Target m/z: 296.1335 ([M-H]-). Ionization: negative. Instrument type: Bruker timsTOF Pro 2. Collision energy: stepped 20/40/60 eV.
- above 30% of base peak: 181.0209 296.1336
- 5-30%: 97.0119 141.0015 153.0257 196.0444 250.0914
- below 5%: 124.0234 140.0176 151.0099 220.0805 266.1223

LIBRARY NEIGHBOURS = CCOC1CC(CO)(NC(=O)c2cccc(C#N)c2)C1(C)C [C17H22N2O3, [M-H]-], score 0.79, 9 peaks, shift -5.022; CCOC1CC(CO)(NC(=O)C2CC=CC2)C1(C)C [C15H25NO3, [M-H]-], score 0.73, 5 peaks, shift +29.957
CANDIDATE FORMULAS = C15H23NO3S (+3.1 ppm), C9H24N5O2PS (+6.5 ppm), C12H21F2NO5 (+6.7 ppm); 20 CHNOPSFCl formulas within 10 ppm
FORMULA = C15H23NO3S
PRECURSOR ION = C15H22NO3S-
FRAGMENTS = 250.0914 C13H16NO2S-, 181.0209 C8H7NO2S-, 97.0119 C5H5S-
SMILES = CCOC1CC(CO)(NC(=O)c2cscc2C)C1(C)C
